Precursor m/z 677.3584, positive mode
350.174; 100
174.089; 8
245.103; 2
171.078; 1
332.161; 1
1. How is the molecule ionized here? [2M+Na]+
2. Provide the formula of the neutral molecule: C20H25NO3
3. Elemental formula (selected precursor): C40H50N2NaO6+
4. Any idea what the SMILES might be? COC(CNC(=O)C(C)(O)C(C)c1ccccc1)c1ccccc1
5. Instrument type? Bruker timsTOF Pro 2
6. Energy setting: 60 eV
7. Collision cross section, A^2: 259.3
